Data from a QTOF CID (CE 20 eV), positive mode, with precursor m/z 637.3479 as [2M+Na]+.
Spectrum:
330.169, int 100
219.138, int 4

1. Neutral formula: C17H25NO4
2. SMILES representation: COCC(=O)NC(C)c1ccc(OC2CCCC2)c(OC)c1
